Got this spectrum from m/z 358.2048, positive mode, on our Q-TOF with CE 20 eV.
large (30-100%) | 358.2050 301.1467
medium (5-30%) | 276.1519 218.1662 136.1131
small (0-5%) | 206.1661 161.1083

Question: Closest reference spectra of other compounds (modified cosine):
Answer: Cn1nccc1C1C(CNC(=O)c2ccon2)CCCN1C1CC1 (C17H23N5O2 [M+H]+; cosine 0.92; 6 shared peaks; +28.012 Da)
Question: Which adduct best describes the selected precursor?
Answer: [M+H]+
Question: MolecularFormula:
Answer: C19H24FN5O
Question: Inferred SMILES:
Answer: Cn1nccc1C1C(CNC(=O)c2ccncc2F)CCCN1C1CC1
Question: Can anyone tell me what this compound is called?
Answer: N-{[(2R,3S)-1-cyclopropyl-2-(1-methyl-1H-pyrazol-5-yl)piperidin-3-yl]methyl}-3-fluoropyridine-4-carboxamide
